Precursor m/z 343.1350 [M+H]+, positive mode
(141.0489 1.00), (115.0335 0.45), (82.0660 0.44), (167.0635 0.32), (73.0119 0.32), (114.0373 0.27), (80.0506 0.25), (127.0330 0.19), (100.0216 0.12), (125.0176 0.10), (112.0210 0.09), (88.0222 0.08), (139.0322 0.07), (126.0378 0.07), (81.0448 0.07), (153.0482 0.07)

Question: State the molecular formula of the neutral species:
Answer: C16H18N6OS
Question: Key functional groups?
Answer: tertiary amine; pyridine; piperazine; thiazole
Question: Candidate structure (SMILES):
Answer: Cc1csc(N2CCN(Cc3nc(-c4cccnc4)no3)CC2)n1
Question: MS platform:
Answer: Bruker timsTOF Pro 2
Question: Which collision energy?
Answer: 60 eV
